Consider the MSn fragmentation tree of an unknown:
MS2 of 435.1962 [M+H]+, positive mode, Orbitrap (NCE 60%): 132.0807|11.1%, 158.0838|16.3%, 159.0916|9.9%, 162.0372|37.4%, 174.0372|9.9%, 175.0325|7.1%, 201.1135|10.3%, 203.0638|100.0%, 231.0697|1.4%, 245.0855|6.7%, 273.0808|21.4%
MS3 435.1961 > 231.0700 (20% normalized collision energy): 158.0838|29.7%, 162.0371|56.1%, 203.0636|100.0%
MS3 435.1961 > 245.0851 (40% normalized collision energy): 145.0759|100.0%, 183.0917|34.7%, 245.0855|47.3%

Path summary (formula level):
C23H27N6OS+ -(C12H16N2O)-> C11H11N4S+
C23H27N6OS+ -(C11H14N2O)-> C12H13N4S+
{"formula": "C23H26N6OS", "smiles": "n1nc2n(c1SCC(=O)N1CCN(c3ccccc3)CC1)CCN2c1ccc(C)cc1"}
